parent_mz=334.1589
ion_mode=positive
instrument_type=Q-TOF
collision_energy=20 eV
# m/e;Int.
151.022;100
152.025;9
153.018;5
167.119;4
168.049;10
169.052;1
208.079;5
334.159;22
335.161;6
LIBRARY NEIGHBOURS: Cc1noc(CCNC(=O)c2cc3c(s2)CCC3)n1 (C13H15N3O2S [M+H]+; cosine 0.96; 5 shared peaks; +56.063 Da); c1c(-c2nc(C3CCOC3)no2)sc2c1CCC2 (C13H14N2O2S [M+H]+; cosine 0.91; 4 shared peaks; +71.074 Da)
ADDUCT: [M+H]+
FORMULA: C17H23N3O2S
FRAGMENTS: 208.079 C11H14NOS+, 168.049 C8H10NOS+, 167.119 C9H15N2O+, 151.022 C8H7OS+
SMILES: CC(C)(C)c1nc(C(C)(C)NC(=O)c2cc3c(s2)CCC3)no1
